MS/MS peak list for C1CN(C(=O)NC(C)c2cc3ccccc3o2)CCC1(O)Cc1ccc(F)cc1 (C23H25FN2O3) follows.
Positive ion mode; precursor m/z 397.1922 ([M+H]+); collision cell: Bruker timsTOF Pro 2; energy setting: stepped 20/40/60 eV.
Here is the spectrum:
397.193:14[C23H26FN2O3+] 379.183:9[C23H24FN2O2+] 279.151:10[C15H20FN2O2+] 261.141:14[C15H18FN2O+] 253.136:3[C13H18FN2O2+] 236.110:34[C13H15FNO2+] 235.125:13[C13H16FN2O+] 218.098:14[C13H13FNO+] 210.129:2[C12H17FNO+] 192.119:18[C12H15FN+] 175.093:7[C12H12F+] 163.092:3[C11H12F+] 150.072:3[C9H9FN+] 147.062:6[C10H8F+] 145.066:100 127.055:4 117.071:23 115.055:15 109.046:9[C7H6F+] 91.055:5
Collision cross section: 201.2
